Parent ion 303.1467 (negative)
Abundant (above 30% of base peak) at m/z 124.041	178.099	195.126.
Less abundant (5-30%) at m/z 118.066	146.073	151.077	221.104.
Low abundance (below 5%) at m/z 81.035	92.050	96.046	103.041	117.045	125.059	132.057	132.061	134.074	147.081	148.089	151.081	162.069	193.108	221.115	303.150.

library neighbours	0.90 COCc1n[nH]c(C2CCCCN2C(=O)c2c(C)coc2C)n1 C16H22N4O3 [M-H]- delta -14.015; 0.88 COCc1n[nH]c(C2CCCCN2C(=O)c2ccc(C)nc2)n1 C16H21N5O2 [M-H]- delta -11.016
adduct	[M-H]-
formula	C15H20N4O3
fragments	221.104 C10H13N4O2-; 195.126 C9H15N4O-; 178.099 C9H12N3O-; 151.077 C9H11O2-; 148.089 C8H10N3-; 146.073 C8H8N3-; 124.041 C6H6NO2-; 118.066 C8H8N-
smiles	O(C)Cc1n[nH]c(C2CCCCN2C(=O)c2ccoc2C)n1
instrument	Bruker timsTOF Pro 2
collision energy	40 eV
ccs	174.2
